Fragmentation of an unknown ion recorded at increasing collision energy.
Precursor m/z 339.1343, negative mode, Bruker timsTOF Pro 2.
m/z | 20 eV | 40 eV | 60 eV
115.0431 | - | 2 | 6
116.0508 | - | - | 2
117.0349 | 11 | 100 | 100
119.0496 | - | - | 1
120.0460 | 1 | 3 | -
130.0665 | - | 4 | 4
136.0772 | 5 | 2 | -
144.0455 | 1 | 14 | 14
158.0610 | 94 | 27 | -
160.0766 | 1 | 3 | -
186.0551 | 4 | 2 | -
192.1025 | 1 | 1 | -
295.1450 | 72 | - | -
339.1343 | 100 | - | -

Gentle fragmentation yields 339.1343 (C19H19N2O4-) as the main ion, while stronger fragmentation makes 117.0349 (C8H5O-) the main ion.
Adduct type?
[M-H]-
Exercise: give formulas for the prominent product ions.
295.1450 C18H19N2O2-; 158.0610 C10H8NO-; 144.0455 C9H6NO-; 117.0349 C8H5O-
Anyone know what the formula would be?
C19H20N2O4
Proposed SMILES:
C1CC2CN(C(=O)c3oc(-c4ccccc4)nc3C)C(C(=O)O)C2C1
Putative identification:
2-(4-methyl-2-phenyl-1,3-oxazole-5-carbonyl)-octahydrocyclopenta[c]pyrrole-1-carboxylic acid
